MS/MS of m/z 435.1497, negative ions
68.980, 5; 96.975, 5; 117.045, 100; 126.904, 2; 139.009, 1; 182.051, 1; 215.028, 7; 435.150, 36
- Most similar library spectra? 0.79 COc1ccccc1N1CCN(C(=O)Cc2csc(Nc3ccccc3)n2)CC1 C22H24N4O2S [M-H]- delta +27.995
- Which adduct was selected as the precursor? [M-H]-
- What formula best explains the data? C23H24N4O3S
- Top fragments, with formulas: 215.028 C11H7N2OS-, 68.980 C3HS-
- Please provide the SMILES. O=C(Cc1csc(Nc2ccccc2)n1)N1CCN(Cc2ccc3c(c2)OCO3)CC1
- MS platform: Orbitrap ID-X
- Energy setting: NCE 20/60 merged
